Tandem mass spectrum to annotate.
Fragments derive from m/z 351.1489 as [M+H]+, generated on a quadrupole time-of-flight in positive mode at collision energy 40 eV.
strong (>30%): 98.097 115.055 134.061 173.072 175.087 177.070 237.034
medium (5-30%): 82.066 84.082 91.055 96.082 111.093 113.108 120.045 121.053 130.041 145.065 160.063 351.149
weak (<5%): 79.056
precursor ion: C16H23N4O3S+
fragments: 237.034 C10H9N2O3S+; 175.087 C10H11N2O+; 173.072 C10H9N2O+; 160.063 C9H8N2O+; 113.108 C6H13N2+; 98.097 C6H12N+; 96.082 C6H10N+; 91.055 C7H7+
diagnostic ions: 84.082 = tetrahydropyridinium (piperidine type)
formula: C16H22N4O3S
groups: methoxy, secondary amine, sulfonamide, benzene ring, piperidine, pyrazole
smiles: COc1ccccc1-n1cc(S(=O)(=O)NCC2CCCNC2)cn1
